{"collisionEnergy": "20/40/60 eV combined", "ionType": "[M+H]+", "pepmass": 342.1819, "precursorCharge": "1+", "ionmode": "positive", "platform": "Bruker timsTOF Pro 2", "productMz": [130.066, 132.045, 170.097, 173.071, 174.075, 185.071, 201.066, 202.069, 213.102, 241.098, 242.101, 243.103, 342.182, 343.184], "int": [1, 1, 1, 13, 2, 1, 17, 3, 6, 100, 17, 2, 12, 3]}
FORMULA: C19H23N3O3
GROUPS: amide; benzene ring; morpholine; pyrimidine
SMILES: CC1CN(C(=O)CCc2nc3ccccc3c(=O)n2C2CC2)CCO1
